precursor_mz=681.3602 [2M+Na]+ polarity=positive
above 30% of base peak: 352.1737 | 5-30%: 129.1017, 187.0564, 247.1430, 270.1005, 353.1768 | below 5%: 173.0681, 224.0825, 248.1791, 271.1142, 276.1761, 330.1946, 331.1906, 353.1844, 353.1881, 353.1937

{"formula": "C17H23N5O2", "fragments": "352.1737 C17H23N5NaO2+, 247.1430 C14H19N2O2+", "rdbe": "9", "groups": "amide, pyridine", "smiles": "Cc1nncn1CCNC(=O)c1ccnc(OC2CCCCC2)c1", "instrument": "Bruker timsTOF Pro 2", "collision_energy": "stepped 20/40/60 eV"}
